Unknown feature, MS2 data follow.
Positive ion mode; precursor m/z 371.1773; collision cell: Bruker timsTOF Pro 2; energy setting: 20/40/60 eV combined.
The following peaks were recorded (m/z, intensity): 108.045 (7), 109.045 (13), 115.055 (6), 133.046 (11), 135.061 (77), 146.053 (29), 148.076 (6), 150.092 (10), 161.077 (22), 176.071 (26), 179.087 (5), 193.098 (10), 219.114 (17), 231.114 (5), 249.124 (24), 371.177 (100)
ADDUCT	[M+H]+
FORMULA	C21H23FN2O3
SMILES	O=C(NC1CCOC(c2ccc(F)cc2)C1)C1CCOC1c1cccnc1
